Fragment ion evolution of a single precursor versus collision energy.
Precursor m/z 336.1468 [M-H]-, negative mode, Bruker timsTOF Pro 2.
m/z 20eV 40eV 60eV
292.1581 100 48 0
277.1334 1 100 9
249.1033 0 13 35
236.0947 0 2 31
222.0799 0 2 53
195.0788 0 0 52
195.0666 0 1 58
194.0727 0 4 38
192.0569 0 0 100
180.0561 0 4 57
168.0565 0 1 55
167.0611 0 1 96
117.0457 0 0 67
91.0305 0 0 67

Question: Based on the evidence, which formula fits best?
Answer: C18H19N5O2
Question: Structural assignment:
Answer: Cc1nn(C)c2nc(C=Cc3cnn(C4CCC4)c3)cc(C(=O)O)c12
